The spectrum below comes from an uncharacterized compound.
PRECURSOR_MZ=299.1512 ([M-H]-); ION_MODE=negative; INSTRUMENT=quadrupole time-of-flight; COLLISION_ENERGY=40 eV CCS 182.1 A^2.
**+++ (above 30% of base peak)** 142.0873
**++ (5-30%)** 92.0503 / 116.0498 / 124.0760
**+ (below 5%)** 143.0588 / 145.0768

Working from [M-H]-: M = 299.1512 + 1.0073 = 300.1585 Da.
27 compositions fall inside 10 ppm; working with C16H20N4O2 (-0.5 ppm; RDBE 9).
Can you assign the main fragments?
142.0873 C7H12NO2-, loss of C9H7N3
124.0760 C7H10NO-, loss of C9H9N3O
Identified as O=C(O)CCC1CCCN1Cc1cn(-c2ccccc2)nn1 (molecular formula C16H20N4O2).
